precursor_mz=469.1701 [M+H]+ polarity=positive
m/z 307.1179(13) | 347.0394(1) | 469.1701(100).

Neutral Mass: 468.1632
Formula: C22H28O11
Fragments: 307.1179 C16H19O6+
Np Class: Polyketides; Chromanes; Chromones
Smiles: COc1c2c(cc3oc(COC4OC(CO)C(O)C(O)C4O)cc(=O)c13)OC(C(C)(C)O)C2
Name: Prim-O-glucosylcimifugin
Instrument: Orbitrap ID-X
Collision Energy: NCE 20
